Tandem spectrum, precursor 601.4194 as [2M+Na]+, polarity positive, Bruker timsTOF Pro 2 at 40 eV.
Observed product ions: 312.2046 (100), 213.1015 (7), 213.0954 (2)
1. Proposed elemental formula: C17H27N3O
2. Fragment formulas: 312.2046 C17H27N3NaO+; 213.1015 C13H13N2O+
3. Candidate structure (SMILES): CCC1(C)CN(C(=O)NC(c2ncccc2C)C(C)C)C1
